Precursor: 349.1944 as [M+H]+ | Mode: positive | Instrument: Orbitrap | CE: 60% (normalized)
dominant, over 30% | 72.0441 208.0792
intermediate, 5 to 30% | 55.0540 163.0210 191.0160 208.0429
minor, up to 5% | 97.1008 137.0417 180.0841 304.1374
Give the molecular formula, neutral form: C19H28N2O2S. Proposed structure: CN(C)C(=O)c1cc2c(s1)CCC(C(=O)NC1CCCCCC1)C2. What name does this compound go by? N5-CYCLOHEPTYL-N2,N2-DIMETHYL-4,5,6,7-TETRAHYDRO-1-BENZOTHIOPHENE-2,5-DICARBOXAMIDE.
